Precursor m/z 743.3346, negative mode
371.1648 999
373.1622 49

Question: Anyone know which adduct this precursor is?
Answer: [2M-H]-
Question: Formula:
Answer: C20H25ClN4O
Question: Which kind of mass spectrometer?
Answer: Bruker timsTOF Pro 2
Question: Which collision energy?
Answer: 40 eV
Question: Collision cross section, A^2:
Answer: 269.8
